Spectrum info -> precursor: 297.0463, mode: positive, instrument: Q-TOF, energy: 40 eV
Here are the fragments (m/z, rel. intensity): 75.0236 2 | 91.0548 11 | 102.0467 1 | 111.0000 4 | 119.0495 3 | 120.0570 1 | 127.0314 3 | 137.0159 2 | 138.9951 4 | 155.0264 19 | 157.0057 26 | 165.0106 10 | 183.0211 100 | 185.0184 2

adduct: [M+H]+
candidate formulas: C21H9Cl (-0.9 ppm), C13H13ClN2O2S (+1.3 ppm), C10H14ClFN2O3S (-2.5 ppm), C8H13ClF4N2OS (+5.7 ppm); 72 CHNOPSFCl formulas within 10 ppm
formula: C13H13ClN2O2S
fragments: 183.0211 C9H8ClO2+; 165.0106 C9H6ClO+; 157.0057 C7H6ClO2+; 155.0264 C8H8ClO+; 138.9951 C7H4ClO+; 127.0314 C7H8Cl+; 111.0000 C6H4Cl+; 91.0548 C7H7+
smiles: Clc1cc(CNCc2cncs2)cc2c1OCCO2
